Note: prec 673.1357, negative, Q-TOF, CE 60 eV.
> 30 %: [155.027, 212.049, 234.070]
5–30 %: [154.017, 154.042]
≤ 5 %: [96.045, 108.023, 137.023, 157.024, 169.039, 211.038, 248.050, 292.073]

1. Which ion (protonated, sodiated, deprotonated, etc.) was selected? [2M-H]-
2. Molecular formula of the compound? C16H16ClNO5
3. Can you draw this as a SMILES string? Cc1cc(OCC(=O)NCc2ccc(C(=O)O)o2)cc(C)c1Cl
